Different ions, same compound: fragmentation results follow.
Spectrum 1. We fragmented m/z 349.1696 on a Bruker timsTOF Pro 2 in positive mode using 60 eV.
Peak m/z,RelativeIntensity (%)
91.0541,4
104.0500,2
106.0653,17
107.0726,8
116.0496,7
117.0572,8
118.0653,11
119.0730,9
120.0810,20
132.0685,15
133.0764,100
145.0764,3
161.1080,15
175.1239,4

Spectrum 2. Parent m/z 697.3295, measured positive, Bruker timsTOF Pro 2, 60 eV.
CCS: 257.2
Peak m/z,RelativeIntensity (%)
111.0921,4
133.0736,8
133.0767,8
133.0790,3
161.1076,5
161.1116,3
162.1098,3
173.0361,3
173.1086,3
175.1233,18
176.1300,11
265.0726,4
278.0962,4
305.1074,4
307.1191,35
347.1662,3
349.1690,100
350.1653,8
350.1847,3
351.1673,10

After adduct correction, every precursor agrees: 348.1623 from 349.1696 as [M+H]+, 348.1611 from 697.3295 as [2M+H]+.
Suggest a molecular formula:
C17H24N4O2S
Top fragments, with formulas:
from the [2M+H]+ precursor, 349.1690 C17H25N4O2S+; 175.1233 C11H15N2+; 161.1076 C10H13N2+; 133.0767 C8H9N2+; 111.0921 C6H11N2+
Write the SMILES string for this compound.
CC(C)N1Cc2cccc(NS(=O)(=O)c3cn(C(C)C)cn3)c2C1
What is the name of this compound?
1-(propan-2-yl)-N-[2-(propan-2-yl)-2,3-dihydro-1H-isoindol-4-yl]-1H-imidazole-4-sulfonamide
